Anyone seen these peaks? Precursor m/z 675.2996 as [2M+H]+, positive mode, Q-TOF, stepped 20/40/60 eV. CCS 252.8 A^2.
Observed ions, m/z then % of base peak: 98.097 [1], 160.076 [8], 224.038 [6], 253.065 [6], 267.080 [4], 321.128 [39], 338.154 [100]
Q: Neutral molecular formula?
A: C16H23N3O3S
Q: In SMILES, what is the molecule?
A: CC(=O)N1CCc2ccc(S(=O)(=O)N3CCCCC3CN)cc21
Q: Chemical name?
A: 1-(6-{[2-(aminomethyl)piperidin-1-yl]sulfonyl}-2,3-dihydro-1H-indol-1-yl)ethan-1-one
